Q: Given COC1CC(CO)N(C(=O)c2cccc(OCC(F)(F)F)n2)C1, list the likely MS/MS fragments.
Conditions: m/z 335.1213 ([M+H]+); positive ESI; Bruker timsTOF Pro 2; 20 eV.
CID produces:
strong (>30%): 114.0922 317.1113
medium (5-30%): 82.0661 176.0325 204.0272 335.1220
weak (<5%): 285.0852
CCS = 169.2
